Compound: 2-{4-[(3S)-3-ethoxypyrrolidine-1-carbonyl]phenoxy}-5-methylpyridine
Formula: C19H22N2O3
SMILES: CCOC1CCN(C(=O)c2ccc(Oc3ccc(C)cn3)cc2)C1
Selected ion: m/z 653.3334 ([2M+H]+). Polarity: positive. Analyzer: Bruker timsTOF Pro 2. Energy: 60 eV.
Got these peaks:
#1 184.077 16 [C12H10NO+]
#2 205.161 7
#3 212.071 100 [C13H10NO2+]
Ion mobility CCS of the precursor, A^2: 248.9
